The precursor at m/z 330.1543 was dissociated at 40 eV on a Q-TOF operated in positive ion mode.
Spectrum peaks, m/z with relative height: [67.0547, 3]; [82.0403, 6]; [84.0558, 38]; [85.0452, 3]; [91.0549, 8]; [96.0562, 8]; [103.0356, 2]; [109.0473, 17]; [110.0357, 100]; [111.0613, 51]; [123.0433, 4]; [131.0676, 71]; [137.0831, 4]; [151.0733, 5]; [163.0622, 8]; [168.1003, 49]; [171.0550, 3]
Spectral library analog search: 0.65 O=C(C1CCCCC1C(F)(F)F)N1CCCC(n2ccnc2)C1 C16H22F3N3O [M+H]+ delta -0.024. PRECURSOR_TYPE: [M+H]+. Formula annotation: C14H18F3N5O. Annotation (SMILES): N#CCCn1ccc(NC(=O)NC(C2CCCC2)C(F)(F)F)n1.
